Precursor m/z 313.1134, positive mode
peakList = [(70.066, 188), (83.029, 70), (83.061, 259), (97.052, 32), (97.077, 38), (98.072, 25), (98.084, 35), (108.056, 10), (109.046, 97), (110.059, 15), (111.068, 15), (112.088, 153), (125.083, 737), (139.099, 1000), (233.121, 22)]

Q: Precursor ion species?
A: [M+H]+
Q: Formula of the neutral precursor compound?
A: C13H17FN4O2S
Q: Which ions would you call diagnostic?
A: 109.046 = fluorobenzyl
Q: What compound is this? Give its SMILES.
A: CC(C)c1nc(NS(=O)(=O)c2ccc(C)c(F)c2)n(C)n1
Q: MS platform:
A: Bruker timsTOF Pro 2
Q: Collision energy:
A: 60 eV
Q: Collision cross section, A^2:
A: 172.0
